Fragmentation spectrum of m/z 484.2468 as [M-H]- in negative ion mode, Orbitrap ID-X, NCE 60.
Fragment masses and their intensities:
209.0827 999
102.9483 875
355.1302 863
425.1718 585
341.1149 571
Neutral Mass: 485.2539
Fragments: 425.1718 C24H21N6O2-, 355.1302 C20H15N6O-, 209.0827 C12H9N4-
Formula: C27H31N7O2
Class: Benzenoids > Benzene and substituted derivatives > Anilides
Groups: amide, methoxy, tertiary amine, aniline nitrogen, benzene ring, indole, pyrimidine
Smiles: C=CC(=O)Nc1cc(Nc2nccc(-c3c[nH]c4ccccc34)n2)c(OC)cc1N(C)CCN(C)C
